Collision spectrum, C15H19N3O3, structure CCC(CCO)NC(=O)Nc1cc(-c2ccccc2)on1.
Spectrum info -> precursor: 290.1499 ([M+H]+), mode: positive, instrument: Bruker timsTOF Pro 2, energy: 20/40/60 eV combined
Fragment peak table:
Large (> 30 %): 91.055	104.108 [C5H14NO+]	161.072 [C9H9N2O+]	187.051 [C10H7N2O2+]
Medium (5–30 %): 77.040 [C6H5+]	79.056 [C6H7+]	89.040	104.050	105.035	106.066	116.050 [C8H6N+]	132.069 [C8H8N2+]	134.061	144.045 [C9H6NO+]	204.077 [C10H10N3O2+]	272.140 [C15H18N3O2+]
